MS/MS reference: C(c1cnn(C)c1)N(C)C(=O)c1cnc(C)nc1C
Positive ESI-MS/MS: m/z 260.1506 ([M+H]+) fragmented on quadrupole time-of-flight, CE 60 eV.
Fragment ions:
68.0504;27
80.0504;83
94.0295;58
95.0611;999
107.0613;65
135.0561;47
